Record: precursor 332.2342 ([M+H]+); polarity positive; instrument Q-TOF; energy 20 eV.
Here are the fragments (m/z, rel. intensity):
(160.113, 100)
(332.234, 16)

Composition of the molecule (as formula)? C19H29N3O2
Product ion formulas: 160.113 C11H14N+
What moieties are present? lactam, alcohol, tertiary amine, aniline nitrogen, benzene ring, piperidine
Structure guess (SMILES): C(O)(CN1CCCC1=O)CN(C)C1CCCN(c2ccccc2)C1
